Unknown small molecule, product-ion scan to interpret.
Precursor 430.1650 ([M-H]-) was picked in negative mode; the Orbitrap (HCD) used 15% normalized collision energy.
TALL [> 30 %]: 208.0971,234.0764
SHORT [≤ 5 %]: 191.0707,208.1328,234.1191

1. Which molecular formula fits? C26H25NO5
2. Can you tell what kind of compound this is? Organic acids and derivatives > Carboxylic acids and derivatives
3. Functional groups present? carboxylic acid, phenol, carbamate, benzene ring
4. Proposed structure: Cc1cc(O)cc(C)c1CC(NC(=O)OCC1c2ccccc2-c2ccccc21)C(=O)O
5. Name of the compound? Fmoc-D-2,6-Dimethyltyrosine
